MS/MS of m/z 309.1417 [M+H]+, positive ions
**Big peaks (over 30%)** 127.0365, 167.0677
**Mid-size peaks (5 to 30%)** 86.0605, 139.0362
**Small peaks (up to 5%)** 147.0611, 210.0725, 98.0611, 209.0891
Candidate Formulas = C16H18F2N2O2 (+2.6 ppm), C21H21Cl (+4.0 ppm), C11H21FN4O3S (+8.4 ppm); 32 CHNOPSFCl formulas within 10 ppm
Formula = C16H18F2N2O2
Fragments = 167.0677 C10H9F2+; 127.0365 C7H5F2+; 86.0605 C4H8NO+
Smiles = C1CC(C(=O)N2CCNC(=O)CC2)(c2c(F)cccc2F)C1
Name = 1-[1-(2,6-difluorophenyl)cyclobutanecarbonyl]-1,4-diazepan-5-one
Instrument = Bruker timsTOF Pro 2
Collision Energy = 40 eV
Ccs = 161.1
